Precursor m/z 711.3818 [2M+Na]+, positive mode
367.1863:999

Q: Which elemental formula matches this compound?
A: C17H24N6O2
Q: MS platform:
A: Bruker timsTOF Pro 2
Q: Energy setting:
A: 40 eV
Q: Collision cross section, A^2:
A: 268.6
